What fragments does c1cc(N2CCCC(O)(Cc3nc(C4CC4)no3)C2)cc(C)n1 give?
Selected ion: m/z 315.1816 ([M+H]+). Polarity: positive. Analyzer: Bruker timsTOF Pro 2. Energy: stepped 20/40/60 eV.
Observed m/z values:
S (>30%): m/z 191.1185; 315.1821
M (5-30%): m/z 135.0921; 121.0767; 163.0871; 93.0578
W (<5%): m/z 163.1235; 94.0652
